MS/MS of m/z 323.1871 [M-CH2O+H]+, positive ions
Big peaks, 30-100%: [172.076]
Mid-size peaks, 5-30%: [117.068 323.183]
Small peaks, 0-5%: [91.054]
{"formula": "C20H24N4O2", "smiles": "N(Cc1ncc(-c2ccc(C)cc2)o1)C1CCOC1c1cn(C)nc1C", "instrument": "Bruker timsTOF Pro 2", "collision_energy": "20 eV", "ccs": "185.8"}
